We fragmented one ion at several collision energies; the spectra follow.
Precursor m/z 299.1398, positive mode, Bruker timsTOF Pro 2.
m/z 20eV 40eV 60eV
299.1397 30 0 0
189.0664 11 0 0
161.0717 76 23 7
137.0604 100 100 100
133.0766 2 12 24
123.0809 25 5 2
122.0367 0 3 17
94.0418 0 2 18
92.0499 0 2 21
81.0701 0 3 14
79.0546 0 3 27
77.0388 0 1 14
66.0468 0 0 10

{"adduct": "[M+H]+", "fragments": "189.0664 C10H9N2O2+; 161.0717 C9H9N2O+; 137.0604 C8H9O2+; 133.0766 C8H9N2+; 122.0367 C7H6O2+; 94.0418 C6H6O+; 92.0499 C6H6N+; 81.0701 C6H9+", "formula": "C17H18N2O3", "smiles": "CCc1cc(C)c(C(=O)N2CC(=O)N(C)c3ccccc32)o1"}
